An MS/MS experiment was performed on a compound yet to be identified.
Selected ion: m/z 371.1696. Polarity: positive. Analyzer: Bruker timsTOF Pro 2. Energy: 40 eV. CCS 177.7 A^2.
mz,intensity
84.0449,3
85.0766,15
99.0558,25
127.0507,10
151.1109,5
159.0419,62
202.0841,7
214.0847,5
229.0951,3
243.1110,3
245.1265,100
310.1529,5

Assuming [M+H]+, subtracting the adduct gives 371.1696 - 1.0073 = 370.1623 Da for the neutral.
79 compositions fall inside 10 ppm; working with C17H21F3N4O2 (+1.8 ppm; RDBE 8).
Annotated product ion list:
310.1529 C16H19F3N3+, loss of CH3NO2
245.1265 C12H16F3N2+, loss of C5H6N2O2
229.0951 C11H12F3N2+, loss of C6H10N2O2
214.0847 C11H11F3N+, loss of C6H11N3O2
202.0841 C10H11F3N+, loss of C7H11N3O2
159.0419 C8H6F3+, loss of C9H16N4O2
127.0507 C5H7N2O2+, loss of C12H15F3N2
99.0558 C4H7N2O+, loss of C13H15F3N2O
85.0766 C4H9N2+, loss of C13H13F3N2O2
Each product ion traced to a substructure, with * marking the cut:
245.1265 *N1CCN(Cc2cccc(C(F)(F)F)c2)CC1
159.0419 *Cc1cccc(C(F)(F)F)c1
127.0507 *C(=O)C1(NC(N)=O)CC1
99.0558 *C1(NC(N)=O)CC1
Candidate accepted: C(F)(F)(F)c1cccc(CN2CCN(C(=O)C3(NC(N)=O)CC3)CC2)c1, C17H21F3N4O2.
